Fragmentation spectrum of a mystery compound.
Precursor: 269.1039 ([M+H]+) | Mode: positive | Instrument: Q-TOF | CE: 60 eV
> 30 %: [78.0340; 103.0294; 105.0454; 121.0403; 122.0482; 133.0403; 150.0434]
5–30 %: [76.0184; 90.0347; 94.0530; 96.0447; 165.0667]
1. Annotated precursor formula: C14H13N4O2+
2. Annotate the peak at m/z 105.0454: C6H5N2+
3. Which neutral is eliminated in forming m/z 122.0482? C8H7N2O
4. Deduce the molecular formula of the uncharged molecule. C14H12N4O2
5. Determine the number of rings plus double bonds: 11
6. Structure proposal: c1nc(C(=O)Nc2ccc(OC)nc2C)ccc1C#N
